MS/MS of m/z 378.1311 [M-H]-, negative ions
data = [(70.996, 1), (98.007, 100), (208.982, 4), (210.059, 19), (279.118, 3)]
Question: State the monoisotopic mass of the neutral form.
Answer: 379.1388
Question: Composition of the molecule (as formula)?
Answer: C18H25N3O2S2
Question: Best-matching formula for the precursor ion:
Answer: C18H24N3O2S2-
Question: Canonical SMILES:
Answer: CCC(C)(NS(=O)(=O)c1ccc2c(c1)N(C)CCC2)c1nc(C)cs1
Question: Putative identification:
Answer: 1-methyl-N-[2-(4-methyl-1,3-thiazol-2-yl)butan-2-yl]-1,2,3,4-tetrahydroquinoline-7-sulfonamide
Question: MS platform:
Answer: Bruker timsTOF Pro 2
Question: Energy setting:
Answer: 40 eV
Question: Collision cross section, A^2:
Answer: 195.2
